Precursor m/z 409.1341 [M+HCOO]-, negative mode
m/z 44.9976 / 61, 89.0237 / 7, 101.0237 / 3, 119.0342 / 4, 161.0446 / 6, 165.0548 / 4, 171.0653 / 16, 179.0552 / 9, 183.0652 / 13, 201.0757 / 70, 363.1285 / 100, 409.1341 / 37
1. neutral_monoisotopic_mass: 364.1369
2. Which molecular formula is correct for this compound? C15H24O10
3. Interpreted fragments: 363.1285 C15H23O10-, 201.0757 C9H13O5-, 183.0652 C9H11O4-, 171.0653 C8H11O4-, 44.9976 CHO2-
4. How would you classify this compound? Organic oxygen compounds > Organooxygen compounds
5. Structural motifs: alcohol; glycoside; epoxide
6. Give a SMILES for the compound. OCC1OC(OC2OCCC3C(O)C4OC4(CO)C23)C(O)C(O)C1O
7. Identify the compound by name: Dihydrocatalpol
8. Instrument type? Orbitrap ID-X
9. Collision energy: NCE 15
